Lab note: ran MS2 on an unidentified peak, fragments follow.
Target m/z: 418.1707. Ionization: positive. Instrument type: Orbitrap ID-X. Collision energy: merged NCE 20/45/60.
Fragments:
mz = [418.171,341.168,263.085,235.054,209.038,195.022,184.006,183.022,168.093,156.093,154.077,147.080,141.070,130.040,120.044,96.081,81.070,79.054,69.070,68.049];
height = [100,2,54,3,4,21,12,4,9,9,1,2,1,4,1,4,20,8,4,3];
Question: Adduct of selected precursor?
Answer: [M+H]+
Question: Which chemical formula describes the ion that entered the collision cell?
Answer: C20H25FN5O2S+
Question: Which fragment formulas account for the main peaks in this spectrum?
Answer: 263.085 C13H15N2O2S+; 209.038 C9H9N2O2S+; 195.022 C8H7N2O2S+; 168.093 C8H11FN3+; 156.093 C7H11FN3+; 81.070 C6H9+; 79.054 C6H7+; 69.070 C5H9+
Question: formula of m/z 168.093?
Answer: C8H11FN3+
Question: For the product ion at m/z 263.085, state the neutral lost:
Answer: C7H10FN3
Question: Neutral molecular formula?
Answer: C20H24FN5O2S
Question: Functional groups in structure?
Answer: aniline nitrogen, sulfonamide, benzene ring, piperidine, pyrimidine, aryl fluoride
Question: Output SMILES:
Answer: CCc1ncnc(N(C)CC2CCN(C3=NS(=O)(=O)c4ccccc43)CC2)c1F
